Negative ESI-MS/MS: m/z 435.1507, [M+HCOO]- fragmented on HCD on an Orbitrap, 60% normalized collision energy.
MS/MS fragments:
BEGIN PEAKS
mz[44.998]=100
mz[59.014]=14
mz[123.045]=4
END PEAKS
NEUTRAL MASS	390.1526
PRECURSOR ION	C18H27O12-
DIAGNOSTIC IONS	59.014 = acetate or sugar cross-ring ion
FORMULA	C17H26O10
RDBE	5
NP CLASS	Terpenoids; Monoterpenoids; Iridoids monoterpenoids
GROUPS	ester, alcohol, glycoside
SMILES	CC(=O)OC1(C)CCC2(O)C=COC(OC3OC(CO)C(O)C(O)C3O)C21
NAME	reptoside
MAIN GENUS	Ajuga
